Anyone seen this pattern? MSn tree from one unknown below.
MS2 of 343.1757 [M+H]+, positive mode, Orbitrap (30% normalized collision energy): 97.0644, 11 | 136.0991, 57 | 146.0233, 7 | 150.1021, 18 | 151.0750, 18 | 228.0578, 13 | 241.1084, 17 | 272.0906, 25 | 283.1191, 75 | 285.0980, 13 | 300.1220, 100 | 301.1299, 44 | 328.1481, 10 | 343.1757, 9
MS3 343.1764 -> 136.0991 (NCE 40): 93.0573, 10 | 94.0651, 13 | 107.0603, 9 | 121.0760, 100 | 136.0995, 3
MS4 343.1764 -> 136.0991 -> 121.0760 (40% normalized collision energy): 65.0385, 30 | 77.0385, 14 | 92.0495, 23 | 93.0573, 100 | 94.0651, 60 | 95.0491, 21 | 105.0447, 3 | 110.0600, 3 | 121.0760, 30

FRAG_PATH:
C18H23N4O3+ -(C10H11N2O3)-> C8H12N2+ -(CH3)-> C7H9N2+
- Which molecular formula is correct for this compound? C18H22N4O3
- SMILES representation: CCN(c1ccc(NC(=O)c2cnc(C(=O)OC)cn2)cc1)C(C)C
